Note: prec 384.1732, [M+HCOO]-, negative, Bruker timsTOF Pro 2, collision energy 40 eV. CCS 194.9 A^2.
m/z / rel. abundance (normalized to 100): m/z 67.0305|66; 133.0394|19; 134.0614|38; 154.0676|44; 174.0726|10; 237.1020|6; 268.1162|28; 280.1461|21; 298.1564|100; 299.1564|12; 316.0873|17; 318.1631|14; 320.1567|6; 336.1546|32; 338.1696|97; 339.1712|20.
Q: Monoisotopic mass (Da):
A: 339.1758
Q: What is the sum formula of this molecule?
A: C17H23F2N3O2
Q: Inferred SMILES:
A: O=C(NC1CC(Cn2ccnc2)CC1O)C1CC2(C1)CC(F)(F)C2
